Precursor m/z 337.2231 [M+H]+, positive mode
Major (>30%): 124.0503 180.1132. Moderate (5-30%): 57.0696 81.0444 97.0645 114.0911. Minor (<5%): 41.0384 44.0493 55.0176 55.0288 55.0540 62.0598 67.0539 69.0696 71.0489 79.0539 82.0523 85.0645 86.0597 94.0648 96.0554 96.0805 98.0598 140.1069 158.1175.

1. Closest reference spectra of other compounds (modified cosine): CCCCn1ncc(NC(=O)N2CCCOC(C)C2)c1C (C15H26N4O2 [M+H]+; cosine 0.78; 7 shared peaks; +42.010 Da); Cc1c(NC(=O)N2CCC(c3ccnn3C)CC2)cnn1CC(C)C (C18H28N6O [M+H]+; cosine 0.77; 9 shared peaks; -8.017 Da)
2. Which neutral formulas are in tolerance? C17H36O2S2 (+0.4 ppm), C17H28N4O3 (-0.9 ppm), C11H29N8O2P (+2.1 ppm), C16H32O7 (+3.0 ppm); 10 CHNOPSFCl formulas within 5 ppm
3. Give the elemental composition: C17H28N4O3
4. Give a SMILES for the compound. CCCCn1ncc(NC(=O)N2CCOCC2C2CCCO2)c1C
5. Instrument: Orbitrap ID-X
6. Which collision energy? NCE 60
